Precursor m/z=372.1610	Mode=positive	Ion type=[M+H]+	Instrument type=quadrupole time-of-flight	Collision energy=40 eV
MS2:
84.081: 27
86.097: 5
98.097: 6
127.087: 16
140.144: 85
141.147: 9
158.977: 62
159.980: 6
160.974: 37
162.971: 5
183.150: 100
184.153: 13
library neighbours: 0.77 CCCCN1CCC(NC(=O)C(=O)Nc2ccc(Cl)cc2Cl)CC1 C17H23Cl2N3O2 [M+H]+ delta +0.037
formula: C18H27Cl2N3O
fragments: 183.150 C10H19N2O+, 158.977 C7H5Cl2+, 140.144 C9H18N+, 127.087 C6H11N2O+, 98.097 C6H12N+, 86.097 C5H12N+, 84.081 C5H10N+
diagnostic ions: 84.081 = tetrahydropyridinium (piperidine type)
smiles: CC(C)CN1CCC(NC(=O)N(C)Cc2cccc(Cl)c2Cl)CC1
